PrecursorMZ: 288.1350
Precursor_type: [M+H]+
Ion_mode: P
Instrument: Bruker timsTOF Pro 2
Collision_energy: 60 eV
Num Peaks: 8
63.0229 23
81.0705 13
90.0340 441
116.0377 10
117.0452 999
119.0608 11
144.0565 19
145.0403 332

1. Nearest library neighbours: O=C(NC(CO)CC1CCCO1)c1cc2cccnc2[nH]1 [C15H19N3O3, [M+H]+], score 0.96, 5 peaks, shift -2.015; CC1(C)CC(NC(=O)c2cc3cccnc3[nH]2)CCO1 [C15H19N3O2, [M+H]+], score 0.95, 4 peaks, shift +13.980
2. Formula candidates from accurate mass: C15H17N3O3 (+2.5 ppm), C15H17F4N (-6.9 ppm), C10H23F2N3S2 (-8.4 ppm); 27 CHNOPSFCl formulas within 10 ppm
3. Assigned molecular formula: C15H17N3O3
4. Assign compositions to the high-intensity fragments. 145.0403 C8H5N2O+; 117.0452 C7H5N2+
5. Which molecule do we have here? 4-{1H-pyrrolo[2,3-b]pyridine-2-amido}cyclohexane-1-carboxylic acid
6. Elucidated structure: O=C(NC1CCC(C(=O)O)CC1)c1cc2cccnc2[nH]1
